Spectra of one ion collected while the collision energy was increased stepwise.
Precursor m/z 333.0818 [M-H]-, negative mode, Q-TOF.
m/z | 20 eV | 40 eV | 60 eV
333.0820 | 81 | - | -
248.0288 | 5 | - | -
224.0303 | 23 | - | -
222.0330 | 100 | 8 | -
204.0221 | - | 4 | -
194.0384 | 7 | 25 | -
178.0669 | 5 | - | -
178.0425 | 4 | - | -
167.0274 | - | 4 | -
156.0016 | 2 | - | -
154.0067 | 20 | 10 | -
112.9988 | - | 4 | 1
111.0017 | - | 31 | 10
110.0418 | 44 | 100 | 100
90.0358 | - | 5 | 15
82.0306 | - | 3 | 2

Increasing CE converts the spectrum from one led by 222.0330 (C11H9ClNO2-) to one led by 110.0418 (C6H5FN-).
formula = C17H16ClFN2O2
smiles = O=C(CCCNC(=O)c1ccc(Cl)cc1)Nc1ccc(F)cc1
